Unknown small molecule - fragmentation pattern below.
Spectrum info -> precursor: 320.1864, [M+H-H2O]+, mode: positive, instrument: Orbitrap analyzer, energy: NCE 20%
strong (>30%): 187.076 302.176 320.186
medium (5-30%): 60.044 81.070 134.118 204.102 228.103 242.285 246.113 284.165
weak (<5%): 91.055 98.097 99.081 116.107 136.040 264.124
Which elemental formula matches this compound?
C18H27NO5
Structure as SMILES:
CC(C)(O)CC(CO)NC(=O)CC(O)CC(=O)Cc1ccccc1
